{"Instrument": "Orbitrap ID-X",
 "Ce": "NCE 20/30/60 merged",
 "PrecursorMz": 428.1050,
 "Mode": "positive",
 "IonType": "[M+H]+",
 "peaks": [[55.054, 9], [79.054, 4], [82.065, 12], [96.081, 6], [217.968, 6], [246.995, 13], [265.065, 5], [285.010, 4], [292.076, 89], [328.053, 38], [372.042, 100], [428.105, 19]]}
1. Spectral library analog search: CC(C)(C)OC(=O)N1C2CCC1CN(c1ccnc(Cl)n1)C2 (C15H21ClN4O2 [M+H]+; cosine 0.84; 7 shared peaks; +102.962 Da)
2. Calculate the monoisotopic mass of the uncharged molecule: 427.0978
3. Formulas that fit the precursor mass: C18H20Cl2FN5O2 (-0.2 ppm), C12H26FNO10S2 (-1.2 ppm), C11H21F3N3O9P (+2.3 ppm), C16H18FN5O6S (+3.6 ppm), C19H15ClFN7O2 (+4.1 ppm); 127 CHNOPSFCl formulas within 5 ppm
4. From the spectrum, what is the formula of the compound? C18H20Cl2FN5O2
5. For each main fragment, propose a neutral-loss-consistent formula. 372.042 C14H13Cl2FN5O2+; 328.053 C13H13Cl2FN5+; 292.076 C13H12ClFN5+
6. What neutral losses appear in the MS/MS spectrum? C4H8 (butene) to 372.042; C5H8O2 (a Boc group, as isobutene + CO2) to 328.053
7. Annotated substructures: carbamate, pyridine, piperazine, pyrrolidine, pyrimidine, aryl fluoride, aryl chloride
8. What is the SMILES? CC(C)(C)OC(=O)N1C2CCC1CN(c1nc(Cl)nc3c(F)c(Cl)ncc13)C2
9. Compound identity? TERT-BUTYL 3-(2,7-DICHLORO-8-FLUOROPYRIDO[4,3-D]PYRIMIDIN-4-YL)-3,8-DIAZABICYCLO[3.2.1]OCTANE-8-CARBOXYLATE
